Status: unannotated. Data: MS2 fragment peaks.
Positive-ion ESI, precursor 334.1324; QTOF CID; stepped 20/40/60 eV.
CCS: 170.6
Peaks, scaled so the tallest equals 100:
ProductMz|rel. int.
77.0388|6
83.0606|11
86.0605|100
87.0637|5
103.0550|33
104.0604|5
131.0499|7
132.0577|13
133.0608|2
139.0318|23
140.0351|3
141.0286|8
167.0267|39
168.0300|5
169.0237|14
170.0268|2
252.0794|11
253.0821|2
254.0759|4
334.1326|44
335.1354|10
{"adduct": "[M+H]+", "fragments": "167.0267 C9H8ClO+; 103.0550 C8H7+; 86.0605 C4H8NO+", "formula": "C17H20ClN3O2", "rdbe": "9", "groups": "amide; benzene ring; imidazole; aryl chloride", "smiles": "Cc1nccn1CCCC(=O)NC1CCOc2c(Cl)cccc21", "name": "N-(8-chloro-3,4-dihydro-2H-1-benzopyran-4-yl)-4-(2-methyl-1H-imidazol-1-yl)butanamide"}
